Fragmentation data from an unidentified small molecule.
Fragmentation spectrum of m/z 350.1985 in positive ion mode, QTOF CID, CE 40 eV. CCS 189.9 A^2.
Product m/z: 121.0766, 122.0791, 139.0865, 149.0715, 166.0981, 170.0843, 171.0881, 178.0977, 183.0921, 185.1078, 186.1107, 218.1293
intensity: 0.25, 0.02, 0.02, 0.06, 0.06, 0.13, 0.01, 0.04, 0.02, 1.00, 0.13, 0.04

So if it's [M+H]+, the molecule itself is 350.1985 - 1.0073 = 349.1912 Da.
For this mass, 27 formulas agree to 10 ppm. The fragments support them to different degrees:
C17H24FN5O2 -0.5 ppm, 92%
C18H28N3O2P -2.0 ppm, 90%
C20H23N5O +2.8 ppm, 90%
C17H27N5OS -6.9 ppm, 90%
Equal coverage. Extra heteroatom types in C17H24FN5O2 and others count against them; C20H23N5O stands (+2.8 ppm, RDBE 12).
Proposed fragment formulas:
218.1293 C12H16N3O+, loss of C8H8N2
185.1078 C12H13N2+, loss of C8H11N3O
178.0977 C9H12N3O+, loss of C11H12N2
170.0843 C11H10N2+, loss of C9H14N3O
166.0981 C8H12N3O+, loss of C12H12N2
149.0715 C8H9N2O+, loss of C12H15N3
121.0766 C7H9N2+, loss of C13H15N3O
This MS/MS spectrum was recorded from Cc1ccc2[nH]c(C3CCCN3C(=O)c3cc(N(C)C)ccn3)nc2c1, which has the formula C20H23N5O.
Closely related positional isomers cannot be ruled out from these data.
